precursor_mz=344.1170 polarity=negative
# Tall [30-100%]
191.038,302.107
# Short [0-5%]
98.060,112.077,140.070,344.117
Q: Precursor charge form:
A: [M-H]-
Q: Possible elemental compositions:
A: C18H20ClN3O2 (-0.4 ppm), C8H18ClF2N9O2 (+0.8 ppm), C11H25ClFN5S2 (+5.5 ppm); 63 CHNOPSFCl formulas within 10 ppm
Q: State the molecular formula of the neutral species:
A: C18H20ClN3O2
Q: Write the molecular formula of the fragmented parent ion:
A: C18H19ClN3O2-
Q: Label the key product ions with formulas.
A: 302.107 C16H17ClN3O-; 191.038 C10H8ClN2-
Q: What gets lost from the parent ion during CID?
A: C2H2O (ketene) to 302.107
Q: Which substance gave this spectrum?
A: 1-acetyl-N-(4-chloro-3-methylquinolin-8-yl)-3-methylpyrrolidine-3-carboxamide
Q: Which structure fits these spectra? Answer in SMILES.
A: CC(=O)N1CCC(C)(C(=O)Nc2cccc3c(Cl)c(C)cnc23)C1
Q: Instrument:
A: Bruker timsTOF Pro 2
Q: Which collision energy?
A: 40 eV
Q: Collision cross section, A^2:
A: 186.2
